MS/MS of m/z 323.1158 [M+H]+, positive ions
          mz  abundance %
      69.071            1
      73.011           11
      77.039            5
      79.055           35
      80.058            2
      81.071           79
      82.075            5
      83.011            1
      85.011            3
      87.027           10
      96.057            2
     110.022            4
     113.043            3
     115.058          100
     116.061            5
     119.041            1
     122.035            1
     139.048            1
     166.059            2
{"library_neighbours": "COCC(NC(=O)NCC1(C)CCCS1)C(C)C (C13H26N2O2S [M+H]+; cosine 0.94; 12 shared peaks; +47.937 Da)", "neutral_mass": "322.1075", "formula": "C12H17F3N4OS", "fragments": "115.058 C6H11S+; 87.027 C4H7S+; 81.071 C6H9+; 73.011 C3H5S+", "smiles": "CC1(CNC(=O)Nc2cnn(CC(F)(F)F)c2)CCCS1", "name": "3-[(2-methylthiolan-2-yl)methyl]-1-[1-(2,2,2-trifluoroethyl)-1H-pyrazol-4-yl]urea", "instrument": "Bruker timsTOF Pro 2", "collision_energy": "60 eV", "ccs": "170.0"}
